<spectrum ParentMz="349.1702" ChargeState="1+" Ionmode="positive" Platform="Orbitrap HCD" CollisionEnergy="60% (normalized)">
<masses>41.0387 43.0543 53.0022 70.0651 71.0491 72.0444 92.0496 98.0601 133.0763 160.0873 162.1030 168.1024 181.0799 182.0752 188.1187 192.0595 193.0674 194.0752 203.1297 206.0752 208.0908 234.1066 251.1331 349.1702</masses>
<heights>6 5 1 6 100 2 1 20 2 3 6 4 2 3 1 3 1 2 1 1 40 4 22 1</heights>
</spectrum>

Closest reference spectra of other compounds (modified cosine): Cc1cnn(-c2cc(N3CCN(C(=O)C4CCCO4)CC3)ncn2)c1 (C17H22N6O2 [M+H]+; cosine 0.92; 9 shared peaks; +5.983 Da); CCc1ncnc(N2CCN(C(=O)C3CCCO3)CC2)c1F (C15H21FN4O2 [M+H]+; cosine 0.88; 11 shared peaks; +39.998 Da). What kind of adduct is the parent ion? [M+H]+. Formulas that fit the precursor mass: C10H24N10S2 (+0.7 ppm), C15H18F2N8 (+1.9 ppm), C22H21FN2O (-2.5 ppm), C17H24N4O2S (+2.7 ppm); 27 CHNOPSFCl formulas within 5 ppm. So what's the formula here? C17H24N4O2S. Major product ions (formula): 251.1331 C12H19N4S+; 208.0908 C10H14N3S+; 71.0491 C4H7O+. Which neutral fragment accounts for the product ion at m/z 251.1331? C5H6O2. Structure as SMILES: C1COC(C(=O)N2CCN(c3cc(C4CC4)nc(SC)n3)CC2)C1.
